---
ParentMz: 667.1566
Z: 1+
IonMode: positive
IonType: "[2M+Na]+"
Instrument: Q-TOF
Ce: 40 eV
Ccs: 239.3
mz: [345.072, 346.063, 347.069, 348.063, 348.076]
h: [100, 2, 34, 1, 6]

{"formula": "C14H15ClN4O3"}
